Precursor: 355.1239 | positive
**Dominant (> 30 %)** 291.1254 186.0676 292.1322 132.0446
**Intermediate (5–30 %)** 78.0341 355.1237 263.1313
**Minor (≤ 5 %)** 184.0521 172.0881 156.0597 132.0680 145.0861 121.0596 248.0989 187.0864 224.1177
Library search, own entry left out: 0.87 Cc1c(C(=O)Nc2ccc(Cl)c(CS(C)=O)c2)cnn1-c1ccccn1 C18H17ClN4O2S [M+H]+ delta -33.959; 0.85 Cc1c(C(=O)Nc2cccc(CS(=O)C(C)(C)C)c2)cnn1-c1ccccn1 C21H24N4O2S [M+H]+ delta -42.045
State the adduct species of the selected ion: [M+H]+
What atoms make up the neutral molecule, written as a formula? C18H18N4O2S
Which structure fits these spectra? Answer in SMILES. Cc1c(C(=O)Nc2cccc(CS(C)=O)c2)cnn1-c1ccccn1
MS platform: Bruker timsTOF Pro 2
Energy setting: stepped 20/40/60 eV
Collision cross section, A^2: 240.1
